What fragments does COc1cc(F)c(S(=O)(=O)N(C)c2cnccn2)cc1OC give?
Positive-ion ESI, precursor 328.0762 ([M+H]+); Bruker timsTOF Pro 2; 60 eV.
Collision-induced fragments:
> 30 %	95.030 [C6H4F+] / 113.040 [C6H6FO+] / 141.035 [C7H6FO2+] / 113.004 / 84.037 / 143.051 [C7H8FO2+] / 128.027 [C4H6N3S+]
5–30 %	112.032 / 81.044 [C4H5N2+] / 77.039 [C6H5+] / 93.034 / 83.029 / 80.036 / 75.023 / 65.038
CCS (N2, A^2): 168.2
